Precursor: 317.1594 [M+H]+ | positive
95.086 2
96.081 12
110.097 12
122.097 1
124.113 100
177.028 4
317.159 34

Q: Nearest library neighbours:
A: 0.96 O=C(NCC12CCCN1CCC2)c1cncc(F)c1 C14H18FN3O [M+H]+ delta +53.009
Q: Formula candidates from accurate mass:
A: C16H28O2S2 (-3.0 ppm), C14H19F3N4O (+3.3 ppm), C11H23F3N4OS (-7.4 ppm); 38 CHNOPSFCl formulas within 10 ppm
Q: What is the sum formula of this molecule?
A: C14H19F3N4O
Q: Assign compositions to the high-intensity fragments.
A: 124.113 C8H14N+; 110.097 C7H12N+; 96.081 C6H10N+
Q: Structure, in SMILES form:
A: FC(F)(F)c1cc(C(=O)NCC23CCCN2CCC3)n(C)n1
Q: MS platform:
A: Bruker timsTOF Pro 2
Q: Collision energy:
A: 40 eV
Q: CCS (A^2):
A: 173.2
